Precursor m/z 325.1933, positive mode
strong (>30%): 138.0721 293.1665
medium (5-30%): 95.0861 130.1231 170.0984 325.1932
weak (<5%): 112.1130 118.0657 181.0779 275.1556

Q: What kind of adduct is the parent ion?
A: [M+H]+
Q: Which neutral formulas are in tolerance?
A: C17H25FN2O3 (+3.4 ppm), C13H24N8S (+4.8 ppm), C25H24 (-5.5 ppm), C10H28N8S2 (-5.6 ppm), C11H26FN6O2P (+6.6 ppm); 29 CHNOPSFCl formulas within 10 ppm
Q: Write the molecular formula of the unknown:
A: C17H25FN2O3
Q: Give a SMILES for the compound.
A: COC(CNC(=O)NC1CCCCC1CO)c1ccc(F)cc1
Q: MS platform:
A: Bruker timsTOF Pro 2
Q: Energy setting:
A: 20 eV
Q: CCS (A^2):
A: 177.3
